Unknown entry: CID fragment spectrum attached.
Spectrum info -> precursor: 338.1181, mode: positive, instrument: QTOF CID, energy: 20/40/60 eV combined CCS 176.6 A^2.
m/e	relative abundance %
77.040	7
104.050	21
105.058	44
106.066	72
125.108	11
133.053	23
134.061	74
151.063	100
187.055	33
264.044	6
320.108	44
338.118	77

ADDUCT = [M+H]+
NEUTRAL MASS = 337.1096
PRECURSOR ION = C15H20N3O4S+
DIAGNOSTIC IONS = 77.040 = phenyl
FORMULA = C15H19N3O4S
RDBE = 8
SMILES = c1(C)c(NS(=O)(=O)c2cn(CC(C)C)cn2)cccc1C(=O)O
